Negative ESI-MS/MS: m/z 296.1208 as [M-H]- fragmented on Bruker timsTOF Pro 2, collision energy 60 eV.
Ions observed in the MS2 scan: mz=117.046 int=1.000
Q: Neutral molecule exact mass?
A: 297.1277
Q: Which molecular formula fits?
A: C17H16FN3O
Q: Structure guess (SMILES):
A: CC(=O)NC(Cn1cnc2ccccc21)c1ccc(F)cc1
